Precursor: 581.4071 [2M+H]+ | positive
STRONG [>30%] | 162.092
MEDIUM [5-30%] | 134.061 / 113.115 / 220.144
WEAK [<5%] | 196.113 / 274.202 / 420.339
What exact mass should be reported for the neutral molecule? 290.1994
Molecular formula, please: C17H26N2O2
Formula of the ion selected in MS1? C34H53N4O4+
Q: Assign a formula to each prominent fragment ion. 162.092 C10H12NO+, 134.061 C8H8NO+
Please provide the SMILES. CN(C(=O)c1ccn(C)c1C1CCC1)C1CCCCC1O
Instrument: Bruker timsTOF Pro 2
Energy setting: 60 eV
CCS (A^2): 237.6
